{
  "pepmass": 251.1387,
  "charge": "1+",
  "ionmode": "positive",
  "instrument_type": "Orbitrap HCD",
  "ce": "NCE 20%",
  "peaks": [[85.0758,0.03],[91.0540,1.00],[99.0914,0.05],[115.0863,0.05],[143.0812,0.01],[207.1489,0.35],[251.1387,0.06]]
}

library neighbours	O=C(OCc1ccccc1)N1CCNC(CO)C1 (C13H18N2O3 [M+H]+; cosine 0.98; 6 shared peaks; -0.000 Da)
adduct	[M+H]+
formula	C13H18N2O3
precursor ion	C13H19N2O3+
fragments	207.1489 C12H19N2O+; 115.0863 C5H11N2O+; 99.0914 C5H11N2+; 91.0540 C7H7+; 85.0758 C4H9N2+
neutral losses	CO2 (carbon dioxide) to 207.1489
diagnostic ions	91.0540 = benzyl/tropylium
smiles	O=C(OCc1ccccc1)N1CCNCC1CO
name	Benzyl 2-(hydroxymethyl)piperazine-1-carboxylate
